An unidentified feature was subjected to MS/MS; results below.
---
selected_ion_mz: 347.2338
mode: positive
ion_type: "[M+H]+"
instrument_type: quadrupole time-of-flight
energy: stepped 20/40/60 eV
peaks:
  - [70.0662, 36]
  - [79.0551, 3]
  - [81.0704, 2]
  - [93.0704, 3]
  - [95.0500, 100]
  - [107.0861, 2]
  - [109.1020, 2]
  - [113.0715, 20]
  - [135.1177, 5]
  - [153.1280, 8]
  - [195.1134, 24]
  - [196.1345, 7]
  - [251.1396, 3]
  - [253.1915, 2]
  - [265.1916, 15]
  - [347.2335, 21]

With [M+H]+ as the ion type, we get M = 347.2338 - 1.0073 = 346.2265.
My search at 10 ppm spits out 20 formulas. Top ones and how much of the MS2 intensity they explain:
C13H30N8OS +0.6 ppm, 100%
C20H30N2O3 +2.5 ppm, 100%
C15H31ClN6O +5.0 ppm, 100%
C14H31N6O2P +5.5 ppm, 100%
Candidate C20H30N2O3 preferred (+2.5 ppm, RDBE 7); candidates such as C13H30N8OS achieve the same coverage only with more heteroatom kinds.
How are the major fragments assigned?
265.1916 C15H25N2O2+, loss of C5H6O
196.1345 C11H18NO2+, loss of C9H13NO
195.1134 C10H15N2O2+, loss of C10H16O
153.1280 C10H17O+, loss of C10H14N2O2
113.0715 C5H9N2O+, loss of C15H22O2
95.0500 C6H7O+, loss of C14H24N2O2
70.0662 C4H8N+, loss of C16H23NO3
Fragment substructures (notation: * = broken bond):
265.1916 *CN(C(=O)NC1CCOC2(CCCCC2)C1)C1CC1
196.1345 *C(=O)NC1CCOC2(CCCCC2)C1
195.1134 *NC(=O)N(Cc1ccc(C)o1)C1CC1
153.1280 *C1CCOC2(CCCCC2)C1
Spectrum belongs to 3-cyclopropyl-3-[(5-methylfuran-2-yl)methyl]-1-{1-oxaspiro[5.5]undecan-4-yl}urea (C20H30N2O3); structure given as Cc1ccc(CN(C(=O)NC2CCOC3(CCCCC3)C2)C2CC2)o1.
